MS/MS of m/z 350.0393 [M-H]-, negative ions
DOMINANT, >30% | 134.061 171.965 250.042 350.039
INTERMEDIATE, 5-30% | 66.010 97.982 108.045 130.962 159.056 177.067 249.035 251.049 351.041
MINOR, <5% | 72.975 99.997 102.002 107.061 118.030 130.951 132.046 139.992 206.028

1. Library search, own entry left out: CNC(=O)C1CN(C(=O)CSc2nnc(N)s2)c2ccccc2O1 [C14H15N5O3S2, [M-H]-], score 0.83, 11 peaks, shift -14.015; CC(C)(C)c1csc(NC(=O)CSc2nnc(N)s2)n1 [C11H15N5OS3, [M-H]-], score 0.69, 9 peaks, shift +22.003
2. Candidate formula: C13H13N5O3S2
3. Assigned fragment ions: 251.049 C11H11N2O3S-, 250.042 C6H12N5O2S2-, 177.067 C9H9N2O2-, 171.965 C4H2N3OS2-, 159.056 C9H7N2O-, 134.061 C8H8NO-, 108.045 C6H6NO-, 97.982 C2N3S-
4. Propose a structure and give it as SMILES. NC(=O)C1CN(C(=O)CSc2nnc(N)s2)c2ccccc2O1
5. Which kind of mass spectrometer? Bruker timsTOF Pro 2
6. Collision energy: 20/40/60 eV combined
7. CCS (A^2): 172.2
